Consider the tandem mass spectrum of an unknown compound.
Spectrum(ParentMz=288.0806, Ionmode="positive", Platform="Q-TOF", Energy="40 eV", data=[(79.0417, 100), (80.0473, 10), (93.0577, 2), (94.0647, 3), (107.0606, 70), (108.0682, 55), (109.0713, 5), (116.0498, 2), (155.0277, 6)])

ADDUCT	[M+H]+
NEUTRAL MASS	287.0728
FRAGMENTS	155.0277 C6H7N2OS+, 108.0682 C6H8N2+, 107.0606 C6H7N2+, 79.0417 C5H5N+
FORMULA	C14H13N3O2S
SMILES	N#Cc1ccc(CS(=O)(=O)NCc2cccnc2)cc1
